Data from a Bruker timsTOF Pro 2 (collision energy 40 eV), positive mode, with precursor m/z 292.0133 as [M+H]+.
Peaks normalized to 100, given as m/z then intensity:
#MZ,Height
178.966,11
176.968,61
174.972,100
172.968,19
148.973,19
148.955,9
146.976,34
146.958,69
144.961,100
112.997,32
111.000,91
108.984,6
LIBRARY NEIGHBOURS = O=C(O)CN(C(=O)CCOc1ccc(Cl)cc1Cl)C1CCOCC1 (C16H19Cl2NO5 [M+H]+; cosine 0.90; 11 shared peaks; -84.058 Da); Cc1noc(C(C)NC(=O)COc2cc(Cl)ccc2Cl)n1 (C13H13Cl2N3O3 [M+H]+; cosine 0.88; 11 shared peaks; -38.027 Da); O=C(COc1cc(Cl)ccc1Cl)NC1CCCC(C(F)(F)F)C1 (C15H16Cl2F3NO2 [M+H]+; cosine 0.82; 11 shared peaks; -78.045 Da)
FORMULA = C11H11Cl2NO4
FRAGMENTS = 174.972 C7H5Cl2O+; 144.961 C6H3Cl2+; 111.000 C6H4Cl+
SMILES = CC(NC(=O)COc1cc(Cl)cc(Cl)c1)C(=O)O
NAME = (2R)-2-[2-(3,5-dichlorophenoxy)acetamido]propanoic acid
